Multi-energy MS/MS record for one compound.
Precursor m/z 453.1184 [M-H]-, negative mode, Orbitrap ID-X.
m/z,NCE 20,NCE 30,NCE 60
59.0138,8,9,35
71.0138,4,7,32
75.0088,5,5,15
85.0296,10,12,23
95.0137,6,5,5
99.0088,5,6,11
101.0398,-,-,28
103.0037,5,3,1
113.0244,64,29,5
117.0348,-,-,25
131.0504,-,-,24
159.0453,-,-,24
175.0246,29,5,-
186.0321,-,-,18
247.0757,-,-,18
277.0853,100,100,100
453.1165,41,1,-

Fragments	247.0757 C17H11O2-; 175.0246 C6H7O6-; 113.0244 C5H5O3-; 99.0088 C4H3O3-; 85.0296 C4H5O2-; 75.0088 C2H3O3-; 71.0138 C3H3O2-; 59.0138 C2H3O2-
Formula	C24H22O9
Class	Terphenyls
Smiles	O=C(O)C1OC(Oc2c(-c3ccccc3)cc(O)c(-c3ccccc3)c2O)C(O)C(O)C1O
Name	Echoside C
